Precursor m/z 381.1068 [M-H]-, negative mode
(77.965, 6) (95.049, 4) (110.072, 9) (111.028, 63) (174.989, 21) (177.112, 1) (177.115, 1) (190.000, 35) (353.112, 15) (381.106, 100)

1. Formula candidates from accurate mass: C14H22ClF2N4O2P (+1.0 ppm), C16H22N4O3S2 (+1.9 ppm), C18H23ClN2O3S (+6.0 ppm), C10H18F4N4O7 (+7.6 ppm); 150 CHNOPSFCl formulas within 10 ppm
2. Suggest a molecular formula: C16H22N4O3S2
3. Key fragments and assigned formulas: 353.112 C15H21N4O2S2-; 190.000 C6H8NO2S2-; 174.989 C6H7O2S2-; 111.028 C6H7S-; 110.072 C5H8N3-; 77.965 NO2S-
4. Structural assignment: S(=O)(=O)(NC1CCCN(c2cc(C)nn2C)C1=O)c1cc(C)c(C)s1
5. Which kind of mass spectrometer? Bruker timsTOF Pro 2
6. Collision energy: 20/40/60 eV combined
7. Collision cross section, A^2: 192.4
